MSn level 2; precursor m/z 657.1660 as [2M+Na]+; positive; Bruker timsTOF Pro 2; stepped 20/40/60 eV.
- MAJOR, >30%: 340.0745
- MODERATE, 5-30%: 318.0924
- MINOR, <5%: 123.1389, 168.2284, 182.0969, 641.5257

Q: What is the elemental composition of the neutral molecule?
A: C14H14F3NO4
Q: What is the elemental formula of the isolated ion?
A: C28H28F6N2NaO8+
Q: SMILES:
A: O=C(O)C1CCN(C(=O)Cc2ccc(OC(F)(F)F)cc2)C1
Q: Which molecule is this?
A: 1-{2-[4-(trifluoromethoxy)phenyl]acetyl}pyrrolidine-3-carboxylic acid
